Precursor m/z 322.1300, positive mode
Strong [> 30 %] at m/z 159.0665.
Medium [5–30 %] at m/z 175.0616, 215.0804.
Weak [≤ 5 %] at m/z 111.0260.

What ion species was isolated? [M+H]+
Candidate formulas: C17H15N5O2 (+0.5 ppm), C14H24FNO2S2 (-1.6 ppm), C10H21F2NO8 (-2.5 ppm), C14H16FN5O3 (-3.1 ppm), C12H15F4N5O (+4.5 ppm); 22 CHNOPSFCl formulas within 5 ppm
Formula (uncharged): C17H15N5O2
Which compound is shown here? 1-methyl-6-{5-[(2-methylphenoxy)methyl]-1,2,4-oxadiazol-3-yl}-1H-1,2,3-benzotriazole
Any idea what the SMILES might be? Cc1ccccc1OCc1nc(-c2ccc3nnn(C)c3c2)no1
Which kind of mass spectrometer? Orbitrap ID-X
Which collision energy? 60% (normalized)
